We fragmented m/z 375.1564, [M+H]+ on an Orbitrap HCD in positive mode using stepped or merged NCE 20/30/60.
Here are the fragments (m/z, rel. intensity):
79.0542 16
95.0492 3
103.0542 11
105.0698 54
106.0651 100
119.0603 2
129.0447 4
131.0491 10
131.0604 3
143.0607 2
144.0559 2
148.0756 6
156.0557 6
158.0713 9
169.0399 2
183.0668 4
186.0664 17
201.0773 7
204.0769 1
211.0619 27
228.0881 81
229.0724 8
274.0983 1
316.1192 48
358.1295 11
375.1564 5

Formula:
C20H18N6O2
Compound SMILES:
NC(=O)CC(Nc1nc2c(cnn2-c2ccccc2)c(=O)[nH]1)c1ccccc1
